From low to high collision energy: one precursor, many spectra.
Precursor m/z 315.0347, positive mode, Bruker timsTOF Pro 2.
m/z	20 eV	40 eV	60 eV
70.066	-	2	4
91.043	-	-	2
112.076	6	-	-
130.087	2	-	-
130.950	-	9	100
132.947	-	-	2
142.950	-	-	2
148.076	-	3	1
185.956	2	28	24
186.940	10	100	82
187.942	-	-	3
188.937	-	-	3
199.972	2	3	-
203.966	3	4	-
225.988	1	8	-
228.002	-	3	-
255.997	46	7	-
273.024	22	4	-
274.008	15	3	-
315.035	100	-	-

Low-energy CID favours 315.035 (C12H16BrN2O3+), whereas high-energy CID favours 130.950 (C4H4Br+).
Precursor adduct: [M+H]+. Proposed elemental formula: C12H15BrN2O3. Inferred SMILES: c1(C)cc(C(=O)NC2(C)CN(C(C)=O)C2)oc1Br. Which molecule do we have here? N-(1-acetyl-3-methylazetidin-3-yl)-5-bromo-4-methylfuran-2-carboxamide.
